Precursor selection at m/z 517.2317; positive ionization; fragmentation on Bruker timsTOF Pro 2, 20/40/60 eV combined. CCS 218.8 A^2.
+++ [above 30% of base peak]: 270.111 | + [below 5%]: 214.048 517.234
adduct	[2M+Na]+
neutral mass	247.1208
formula	C14H17NO3
fragments	270.111 C14H17NNaO3+; 214.048 C10H9NNaO3+
smiles	CC1(C)CCN1C(=O)c1cccc2c1OCCO2
